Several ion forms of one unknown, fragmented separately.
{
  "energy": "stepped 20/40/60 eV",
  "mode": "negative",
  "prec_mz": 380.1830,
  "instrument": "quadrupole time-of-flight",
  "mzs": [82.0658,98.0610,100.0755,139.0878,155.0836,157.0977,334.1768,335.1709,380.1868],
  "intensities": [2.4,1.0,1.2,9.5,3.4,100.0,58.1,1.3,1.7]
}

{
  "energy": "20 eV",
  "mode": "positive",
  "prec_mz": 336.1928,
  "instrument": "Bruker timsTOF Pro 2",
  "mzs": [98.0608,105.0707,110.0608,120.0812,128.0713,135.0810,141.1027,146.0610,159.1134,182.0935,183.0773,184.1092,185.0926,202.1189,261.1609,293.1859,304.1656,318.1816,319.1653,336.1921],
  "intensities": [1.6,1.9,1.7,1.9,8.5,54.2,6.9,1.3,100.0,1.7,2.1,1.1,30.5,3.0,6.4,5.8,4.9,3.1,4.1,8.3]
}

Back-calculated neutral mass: 335.1848 from 380.1830 as [M+HCOO]-; 335.1855 from 336.1928 as [M+H]+.
FORMULA: C17H25N3O4
FRAGMENTS: from the [M+HCOO]- precursor, 334.1768 C17H24N3O4-, 157.0977 C7H13N2O2-, 155.0836 C7H11N2O2-, 139.0878 C7H11N2O-
SMILES: CNC(=O)CC1CN(C(=O)NCc2ccc(COC)cc2)CC1O
